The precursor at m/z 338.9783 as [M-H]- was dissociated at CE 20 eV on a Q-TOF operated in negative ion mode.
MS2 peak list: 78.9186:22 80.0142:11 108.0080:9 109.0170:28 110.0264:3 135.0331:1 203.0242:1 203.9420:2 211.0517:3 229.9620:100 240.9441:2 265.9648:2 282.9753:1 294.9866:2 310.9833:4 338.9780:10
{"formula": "C13H10BrFN2O3", "smiles": "C1CN(C(=O)Cc2ccon2)c2cc(Br)c(F)cc2O1"}
